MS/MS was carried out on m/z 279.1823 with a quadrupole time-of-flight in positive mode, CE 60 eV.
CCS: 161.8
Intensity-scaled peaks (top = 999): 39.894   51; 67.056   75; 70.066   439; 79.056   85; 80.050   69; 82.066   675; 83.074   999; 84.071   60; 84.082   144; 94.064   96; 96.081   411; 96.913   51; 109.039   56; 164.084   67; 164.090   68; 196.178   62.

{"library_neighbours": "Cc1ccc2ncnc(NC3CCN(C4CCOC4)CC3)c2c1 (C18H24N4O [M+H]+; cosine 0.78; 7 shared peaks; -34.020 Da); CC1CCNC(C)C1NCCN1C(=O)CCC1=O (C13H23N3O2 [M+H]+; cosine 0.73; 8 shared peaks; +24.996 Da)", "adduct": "[M+H]+", "candidate_formulas": "C14H22N4O2 (+2.7 ppm), C14H30OS2 (+4.4 ppm), C9H23ClN8 (+5.8 ppm), C11H26N4O2S (-9.4 ppm); 8 CHNOPSFCl formulas within 10 ppm", "formula": "C14H22N4O2", "diagnostic_ions": "84.082 = tetrahydropyridinium (piperidine type)", "name": "4-methoxy-N-[1-(oxolan-3-yl)piperidin-4-yl]pyrimidin-2-amine", "smiles": "COc1ccnc(NC2CCN(C3CCOC3)CC2)n1"}
